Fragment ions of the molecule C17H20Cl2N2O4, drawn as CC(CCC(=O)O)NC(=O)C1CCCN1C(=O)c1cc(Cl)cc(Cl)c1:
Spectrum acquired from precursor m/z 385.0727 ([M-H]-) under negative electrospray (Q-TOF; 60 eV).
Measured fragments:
**Intense (over 30%)** 96.0457 [C5H6NO-] / 116.0723 [C5H10NO2-] / 139.0518 [C6H7N2O2-] / 178.0070 [C9H5ClNO-]
**Moderate (5 to 30%)** 98.0599 [C5H8NO-] / 111.0188 / 144.9621 [C6H3Cl2-] / 150.9937 / 167.0833 [C8H11N2O2-] / 170.0618 [C11H8NO-] / 206.0286 / 206.0387 [C11H9ClNO-] / 238.9758
**Faint (up to 5%)** 144.9580 / 187.9632 / 207.0350
Ion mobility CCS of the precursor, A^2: 188.4
